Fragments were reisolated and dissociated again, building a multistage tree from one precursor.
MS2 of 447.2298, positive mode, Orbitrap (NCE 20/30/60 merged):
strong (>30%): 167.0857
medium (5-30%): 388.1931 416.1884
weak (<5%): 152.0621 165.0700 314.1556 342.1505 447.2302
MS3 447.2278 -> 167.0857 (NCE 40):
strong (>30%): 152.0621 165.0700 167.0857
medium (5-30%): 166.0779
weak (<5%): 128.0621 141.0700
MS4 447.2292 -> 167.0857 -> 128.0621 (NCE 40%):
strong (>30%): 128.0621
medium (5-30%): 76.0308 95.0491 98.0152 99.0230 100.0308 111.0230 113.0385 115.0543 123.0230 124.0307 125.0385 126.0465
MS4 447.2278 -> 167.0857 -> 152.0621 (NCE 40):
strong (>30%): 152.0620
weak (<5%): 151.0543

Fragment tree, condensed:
C27H31N2O4+ -(C14H20N2O4)-> C13H11+ -(C3H3)-> C10H8+
C27H31N2O4+ -(C14H20N2O4)-> C13H11+ -(CH3)-> C12H8+
1. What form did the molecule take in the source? [M+H]+
2. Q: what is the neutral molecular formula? C27H30N2O4
3. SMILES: N1(Cc2ccc(-c3ccccc3)cc2)C(=O)C(CC(=O)NC)C2(C(=O)OCC)CCCC=C12
4. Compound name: Fumarate hydratase-IN-1
